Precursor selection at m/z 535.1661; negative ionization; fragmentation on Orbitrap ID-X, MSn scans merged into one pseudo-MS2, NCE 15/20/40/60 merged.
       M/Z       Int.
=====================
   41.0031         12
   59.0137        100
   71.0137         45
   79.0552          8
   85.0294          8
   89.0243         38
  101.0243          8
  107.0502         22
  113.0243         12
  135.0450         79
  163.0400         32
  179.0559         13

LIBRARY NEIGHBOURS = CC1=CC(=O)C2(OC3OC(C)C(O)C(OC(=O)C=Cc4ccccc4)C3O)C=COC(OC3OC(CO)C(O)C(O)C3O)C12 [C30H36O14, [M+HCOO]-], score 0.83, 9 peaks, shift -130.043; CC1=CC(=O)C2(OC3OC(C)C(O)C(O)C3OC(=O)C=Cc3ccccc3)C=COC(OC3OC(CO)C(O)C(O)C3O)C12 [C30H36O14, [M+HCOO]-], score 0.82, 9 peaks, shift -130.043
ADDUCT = [M+HCOO]-
NEUTRAL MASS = 490.1686
FORMULA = C21H30O13
FRAGMENTS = 179.0559 C6H11O6-, 163.0400 C9H7O3-, 135.0450 C8H7O2-, 107.0502 C7H7O-, 89.0243 C3H5O3-, 71.0137 C3H3O2-, 59.0137 C2H3O2-, 41.0031 C2HO-
DIAGNOSTIC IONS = 113.0243 = hexuronic-acid or hexose ring fragment, 59.0137 = acetate or sugar cross-ring ion
CLASS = Prenol lipids / Terpene glycosides
NP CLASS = Terpenoids; Monoterpenoids
GROUPS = ketone, alcohol, glycoside
SMILES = CC1=CC(=O)C2(OC3OC(C)C(O)C(O)C3O)C=COC(OC3OC(CO)C(O)C(O)C3O)C12
NAME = Teucardoside
MAIN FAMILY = Lamiaceae
